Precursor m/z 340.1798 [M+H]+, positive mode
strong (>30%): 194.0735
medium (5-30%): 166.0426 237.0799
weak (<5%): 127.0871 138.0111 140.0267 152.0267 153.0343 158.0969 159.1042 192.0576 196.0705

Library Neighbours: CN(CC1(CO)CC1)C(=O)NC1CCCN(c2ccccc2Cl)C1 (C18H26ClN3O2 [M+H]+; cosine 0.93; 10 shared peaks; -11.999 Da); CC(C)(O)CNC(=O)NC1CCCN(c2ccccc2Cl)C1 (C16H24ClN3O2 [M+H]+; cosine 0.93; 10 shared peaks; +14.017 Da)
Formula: C17H26ClN3O2
Fragments: 237.0799 C12H14ClN2O+, 194.0735 C11H13ClN+, 166.0426 C9H9ClN+
Name: 1-[1-(2-chlorophenyl)piperidin-3-yl]-3-(4-hydroxy-3-methylbutan-2-yl)urea
Smiles: CC(CO)C(C)NC(=O)NC1CCCN(c2ccccc2Cl)C1
Instrument: Bruker timsTOF Pro 2
Collision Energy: 40 eV
Ccs: 180.6
